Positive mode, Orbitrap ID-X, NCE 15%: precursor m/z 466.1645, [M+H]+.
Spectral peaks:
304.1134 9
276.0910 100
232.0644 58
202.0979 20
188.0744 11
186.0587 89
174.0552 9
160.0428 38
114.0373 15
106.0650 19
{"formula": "C21H27N3O7S", "smiles": "CCOC(=O)OC(C)OC(=O)C1N2C(=O)C(NC(=O)C(N)c3ccccc3)C2SC1(C)C", "name": "bacampicillin"}
